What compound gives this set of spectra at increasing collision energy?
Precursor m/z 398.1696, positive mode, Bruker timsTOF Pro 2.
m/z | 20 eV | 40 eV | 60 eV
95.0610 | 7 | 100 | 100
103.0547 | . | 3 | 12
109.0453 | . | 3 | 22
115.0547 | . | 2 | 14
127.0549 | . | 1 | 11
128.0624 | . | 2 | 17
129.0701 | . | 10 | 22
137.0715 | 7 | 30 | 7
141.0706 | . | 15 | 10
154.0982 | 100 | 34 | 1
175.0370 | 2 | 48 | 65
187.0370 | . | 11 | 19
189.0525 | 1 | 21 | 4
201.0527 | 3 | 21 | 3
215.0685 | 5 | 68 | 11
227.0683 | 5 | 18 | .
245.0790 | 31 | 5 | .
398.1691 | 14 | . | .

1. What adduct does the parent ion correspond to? [M+H]+
2. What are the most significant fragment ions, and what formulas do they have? 245.0790 C12H12F3O2+, 227.0683 C12H10F3O+, 215.0685 C11H10F3O+, 201.0527 C10H8F3O+, 189.0525 C9H8F3O+, 187.0370 C9H6F3O+, 175.0370 C8H6F3O+, 137.0715 C7H9N2O+
3. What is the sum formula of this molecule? C19H22F3N3O3
4. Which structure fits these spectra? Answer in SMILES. C1COCCC1(NC(=O)CCc1cnn(C)c1)c1cccc(OC(F)(F)F)c1
